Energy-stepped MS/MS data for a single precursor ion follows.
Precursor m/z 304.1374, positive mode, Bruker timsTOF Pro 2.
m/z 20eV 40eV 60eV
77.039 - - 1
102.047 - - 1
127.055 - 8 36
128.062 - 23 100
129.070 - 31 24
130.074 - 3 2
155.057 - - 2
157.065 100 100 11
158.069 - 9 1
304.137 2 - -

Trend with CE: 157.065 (C11H9O+) dominant early, 128.062 (C10H8+) dominant late.
Give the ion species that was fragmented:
[M+H]+
Identify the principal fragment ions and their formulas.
157.065 C11H9O+, 129.070 C10H9+, 128.062 C10H8+, 127.055 C10H7+
Give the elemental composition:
C17H21NO2S
Title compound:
4-(7,8-dihydronaphthalene-2-carbonyl)-2,6-dimethyl-1lambda4-thiomorpholin-1-one
Write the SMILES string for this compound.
O=C(c1ccc2c(c1)CCC=C2)N1CC(C)S(=O)C(C)C1
